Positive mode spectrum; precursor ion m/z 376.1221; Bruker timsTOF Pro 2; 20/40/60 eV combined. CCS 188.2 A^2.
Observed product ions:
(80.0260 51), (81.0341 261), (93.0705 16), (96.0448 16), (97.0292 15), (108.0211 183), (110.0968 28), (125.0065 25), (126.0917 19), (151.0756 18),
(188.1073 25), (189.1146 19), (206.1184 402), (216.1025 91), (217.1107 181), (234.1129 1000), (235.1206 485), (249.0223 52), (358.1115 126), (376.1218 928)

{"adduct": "[M+H]+", "formula": "C19H21NO5S", "smiles": "O=C(c1ccc(CS(=O)(=O)c2ccccc2)o1)N1CC2CCC(O)C2C1", "name": "2-{5-[(benzenesulfonyl)methyl]furan-2-carbonyl}-octahydrocyclopenta[c]pyrrol-4-ol"}
